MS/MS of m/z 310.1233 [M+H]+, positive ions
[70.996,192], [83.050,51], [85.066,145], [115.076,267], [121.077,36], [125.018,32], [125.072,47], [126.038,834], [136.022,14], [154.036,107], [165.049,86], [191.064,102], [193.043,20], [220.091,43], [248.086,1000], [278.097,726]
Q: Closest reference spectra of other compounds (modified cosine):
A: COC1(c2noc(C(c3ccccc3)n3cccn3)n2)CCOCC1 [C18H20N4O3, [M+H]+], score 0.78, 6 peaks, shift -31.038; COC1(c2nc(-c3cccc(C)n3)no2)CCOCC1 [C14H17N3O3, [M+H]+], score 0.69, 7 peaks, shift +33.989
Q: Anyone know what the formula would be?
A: C14H19N3O3S
Q: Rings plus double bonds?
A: 7
Q: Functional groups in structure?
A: methoxy, thiazole
Q: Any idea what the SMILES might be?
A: CCc1nc(Cc2nc(C3(OC)CCOCC3)no2)cs1
Q: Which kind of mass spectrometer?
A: Bruker timsTOF Pro 2
Q: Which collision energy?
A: 20/40/60 eV combined
Q: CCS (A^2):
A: 173.2
